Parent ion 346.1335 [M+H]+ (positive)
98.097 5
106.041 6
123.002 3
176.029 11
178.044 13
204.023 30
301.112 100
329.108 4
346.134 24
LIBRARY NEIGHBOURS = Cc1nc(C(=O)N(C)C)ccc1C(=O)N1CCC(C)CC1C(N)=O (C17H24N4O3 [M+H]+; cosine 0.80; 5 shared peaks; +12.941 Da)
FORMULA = C16H19N5O2S
PRECURSOR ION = C16H20N5O2S+
FRAGMENTS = 301.112 C15H17N4OS+; 204.023 C9H6N3OS+; 178.044 C8H8N3S+
SMILES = Cc1nc(-c2ncccn2)sc1C(=O)NC1(C(N)=O)CCCCC1
NAME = N-(1-carbamoylcyclohexyl)-4-methyl-2-(pyrimidin-2-yl)-1,3-thiazole-5-carboxamide
INSTRUMENT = Bruker timsTOF Pro 2
COLLISION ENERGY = 20/40/60 eV combined
CCS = 182.5
